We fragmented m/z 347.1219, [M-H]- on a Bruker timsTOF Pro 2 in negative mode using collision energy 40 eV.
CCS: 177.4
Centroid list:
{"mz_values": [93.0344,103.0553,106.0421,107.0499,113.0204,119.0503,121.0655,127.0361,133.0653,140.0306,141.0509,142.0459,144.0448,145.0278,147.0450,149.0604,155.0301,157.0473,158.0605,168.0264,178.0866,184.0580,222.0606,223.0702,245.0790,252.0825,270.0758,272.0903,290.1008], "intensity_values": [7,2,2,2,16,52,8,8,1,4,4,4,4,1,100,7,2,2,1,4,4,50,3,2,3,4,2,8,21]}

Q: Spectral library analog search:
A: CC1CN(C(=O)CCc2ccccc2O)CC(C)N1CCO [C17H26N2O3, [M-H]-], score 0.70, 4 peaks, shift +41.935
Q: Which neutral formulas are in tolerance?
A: C11H18F2N8OS (-0.2 ppm), C18H18F2N2O3 (+1.8 ppm), C15H23Cl2FN4 (+2.3 ppm), C24H16N2O (+8.4 ppm), C13H16F4N6O (-8.6 ppm); 85 CHNOPSFCl formulas within 10 ppm
Q: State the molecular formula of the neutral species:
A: C18H18F2N2O3
Q: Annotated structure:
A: CNC(=O)C(NC(=O)CCc1ccccc1O)c1ccc(F)c(F)c1
